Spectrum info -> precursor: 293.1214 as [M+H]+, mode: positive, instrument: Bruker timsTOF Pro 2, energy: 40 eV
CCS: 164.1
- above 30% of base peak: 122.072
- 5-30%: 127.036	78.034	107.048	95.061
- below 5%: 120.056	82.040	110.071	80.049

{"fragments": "127.036 C7H5F2+; 122.072 C6H8N3+; 78.034 C5H4N+", "formula": "C14H14F2N4O", "rdbe": "9", "smiles": "O=C(Cc1cccc(F)c1F)NC1(c2nnc[nH]2)CCC1"}
